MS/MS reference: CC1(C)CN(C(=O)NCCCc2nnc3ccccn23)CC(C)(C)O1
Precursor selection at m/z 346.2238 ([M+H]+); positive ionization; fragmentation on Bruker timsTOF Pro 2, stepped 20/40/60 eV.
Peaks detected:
203.0941 999 C10H11N4O+
160.0878 166 C9H10N3+
346.2241 100 C18H28N5O2+
93.0455 61 C5H5N2+
132.0564 25 C7H6N3+
CCS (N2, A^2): 189.6
